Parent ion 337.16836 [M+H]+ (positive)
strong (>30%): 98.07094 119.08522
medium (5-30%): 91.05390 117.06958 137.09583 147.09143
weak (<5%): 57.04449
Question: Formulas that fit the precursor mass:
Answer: C15H26ClFN2O3 (-1.5 ppm), C16H24N4O2S (-2.7 ppm), C16H21FN4O3 (+3.9 ppm); 21 CHNOPSFCl formulas within 5 ppm
Question: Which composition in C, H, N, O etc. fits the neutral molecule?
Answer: C16H24N4O2S
Question: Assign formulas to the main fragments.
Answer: 119.08522 C9H11+, 117.06958 C9H9+, 98.07094 C4H8N3+
Question: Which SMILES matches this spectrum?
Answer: Cc1cc(C)c(S(=O)(=O)NCC(C)n2nc(C)nc2C)c(C)c1
Question: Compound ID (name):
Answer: N-[2-(3,5-dimethyl-1H-1,2,4-triazol-1-yl)propyl]-2,4,6-trimethylbenzenesulfonamide
Question: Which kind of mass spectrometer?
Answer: Orbitrap ID-X
Question: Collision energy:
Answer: NCE 60%
